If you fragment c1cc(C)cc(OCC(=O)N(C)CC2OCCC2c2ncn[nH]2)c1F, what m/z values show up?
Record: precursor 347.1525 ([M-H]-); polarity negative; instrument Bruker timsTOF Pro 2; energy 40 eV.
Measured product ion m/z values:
ABUNDANT, over 30%: 125.041, 181.109
LESS ABUNDANT, 5 to 30%: 108.057, 120.056, 151.100, 163.099
